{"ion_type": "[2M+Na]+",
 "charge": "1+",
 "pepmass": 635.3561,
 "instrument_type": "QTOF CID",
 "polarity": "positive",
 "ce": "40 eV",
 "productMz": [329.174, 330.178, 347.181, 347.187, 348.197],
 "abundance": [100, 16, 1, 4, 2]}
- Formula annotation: C19H22N4
- Peak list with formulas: 329.174 C19H22N4Na+
- rdbe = 11
